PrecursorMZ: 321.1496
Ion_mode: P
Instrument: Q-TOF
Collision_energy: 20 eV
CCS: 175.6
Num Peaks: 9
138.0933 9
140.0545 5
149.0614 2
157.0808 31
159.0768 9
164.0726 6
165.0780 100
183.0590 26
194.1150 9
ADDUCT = [M+H]+
FORMULA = C14H20N6OS
FRAGMENTS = 183.0590 C8H11N2OS+, 165.0780 C7H9N4O+, 157.0808 C7H13N2S+, 140.0545 C7H10NS+
GROUPS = urea, thiazole, pyrimidine
SMILES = CN(C)c1ncc(NC(=O)NCC(C)c2nc(C)cs2)cn1
